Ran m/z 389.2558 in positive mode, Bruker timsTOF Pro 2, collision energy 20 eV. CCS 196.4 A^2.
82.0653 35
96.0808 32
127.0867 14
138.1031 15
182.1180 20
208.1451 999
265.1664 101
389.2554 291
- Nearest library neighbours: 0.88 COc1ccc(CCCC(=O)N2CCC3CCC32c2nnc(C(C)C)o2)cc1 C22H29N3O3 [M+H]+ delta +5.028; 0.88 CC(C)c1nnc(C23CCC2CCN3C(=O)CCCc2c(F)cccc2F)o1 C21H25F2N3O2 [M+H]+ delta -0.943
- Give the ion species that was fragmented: [M+H]+
- Theoretical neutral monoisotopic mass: 388.2474
- Proposed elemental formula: C21H32N4O3
- 2D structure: CC(C)c1nnc(C23CCC2CCN3C(=O)CNC(=O)CC2CCCCC2)o1
